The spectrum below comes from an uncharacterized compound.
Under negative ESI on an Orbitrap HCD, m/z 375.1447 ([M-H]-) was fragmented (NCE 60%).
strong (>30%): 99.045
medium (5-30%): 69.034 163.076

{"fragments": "99.045 C5H7O2-, 69.034 C4H5O-", "formula": "C20H24O7", "class": "Fatty Acyls / Fatty acid esters", "smiles": "C=C1CC(=O)C2OC2(C)CC2OC(=O)C(=C)C2C(O)C1OC(=O)C(C)=CC"}
